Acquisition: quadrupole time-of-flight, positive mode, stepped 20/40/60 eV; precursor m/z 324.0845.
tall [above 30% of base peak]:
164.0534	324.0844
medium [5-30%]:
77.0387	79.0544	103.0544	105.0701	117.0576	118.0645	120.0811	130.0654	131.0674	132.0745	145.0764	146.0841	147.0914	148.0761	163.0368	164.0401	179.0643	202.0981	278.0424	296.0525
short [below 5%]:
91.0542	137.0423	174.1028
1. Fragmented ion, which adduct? [M+H]+
2. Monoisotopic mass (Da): 323.0762
3. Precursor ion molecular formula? C14H18N3O2S2+
4. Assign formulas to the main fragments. 278.0424 C12H12N3OS2+; 120.0811 C8H10N+; 105.0701 C8H9+
5. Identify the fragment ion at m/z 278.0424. C12H12N3OS2+
6. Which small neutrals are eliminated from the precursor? C2H6O (ethanol) to 278.0424
7. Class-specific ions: 77.0387 = phenyl
8. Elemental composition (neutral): C14H17N3O2S2
9. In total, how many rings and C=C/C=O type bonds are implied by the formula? 8
10. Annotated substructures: ester, aniline nitrogen, thioether, benzene ring
11. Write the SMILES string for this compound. CCOC(=O)CSc1nnc(Nc2cccc(C)c2C)s1
